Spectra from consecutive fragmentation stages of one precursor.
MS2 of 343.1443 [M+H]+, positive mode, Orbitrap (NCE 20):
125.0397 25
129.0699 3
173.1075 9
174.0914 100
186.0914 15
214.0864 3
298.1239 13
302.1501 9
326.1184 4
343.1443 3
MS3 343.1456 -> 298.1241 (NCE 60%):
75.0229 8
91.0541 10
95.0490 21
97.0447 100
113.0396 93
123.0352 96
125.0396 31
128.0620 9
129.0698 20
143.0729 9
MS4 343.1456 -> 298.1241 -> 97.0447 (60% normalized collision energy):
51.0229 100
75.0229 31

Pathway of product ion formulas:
C19H20FN2O3+ -(CH3NO)-> C18H17FNO2+ -(C12H11NO2)-> C6H6F+
FORMULA: C19H19FN2O3
NAME: rac-2-(4-fluorophenoxy)-N-[(2R,3S)-6-oxo-2-phenylpiperidin-3-yl]acetamide
SMILES: O=C(COc1ccc(F)cc1)NC1CCC(=O)NC1c1ccccc1
